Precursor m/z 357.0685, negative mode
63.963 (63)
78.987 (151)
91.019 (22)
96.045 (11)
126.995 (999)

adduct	[M-H]-
neutral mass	358.0754
formula	C15H19ClN2O4S
precursor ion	C15H18ClN2O4S-
smiles	Clc1ccc(OC2CCN(C(=O)NC3CCS(=O)(=O)C3)C2)cc1
instrument	Bruker timsTOF Pro 2
collision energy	60 eV
ccs	188.4
